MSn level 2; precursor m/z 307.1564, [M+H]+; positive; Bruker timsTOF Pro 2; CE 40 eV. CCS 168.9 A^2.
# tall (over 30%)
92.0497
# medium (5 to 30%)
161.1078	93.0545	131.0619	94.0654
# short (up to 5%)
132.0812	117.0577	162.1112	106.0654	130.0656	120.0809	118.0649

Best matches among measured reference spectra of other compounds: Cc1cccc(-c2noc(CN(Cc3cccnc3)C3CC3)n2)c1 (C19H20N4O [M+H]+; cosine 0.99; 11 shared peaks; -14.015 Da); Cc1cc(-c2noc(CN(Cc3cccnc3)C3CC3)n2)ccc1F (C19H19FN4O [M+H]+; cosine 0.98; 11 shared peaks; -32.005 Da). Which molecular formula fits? C18H18N4O. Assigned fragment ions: 161.1078 C10H13N2+; 131.0619 C8H7N2+; 92.0497 C6H6N+. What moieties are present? tertiary amine; benzene ring; pyridine. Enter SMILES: c1ccc(-c2noc(CN(Cc3cccnc3)C3CC3)n2)cc1.
